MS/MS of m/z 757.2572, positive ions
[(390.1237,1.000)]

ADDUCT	[2M+Na]+
FORMULA	C20H18FN3O3
PRECURSOR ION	C40H36F2N6NaO6+
INSTRUMENT	Bruker timsTOF Pro 2
COLLISION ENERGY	40 eV
CCS	257.1
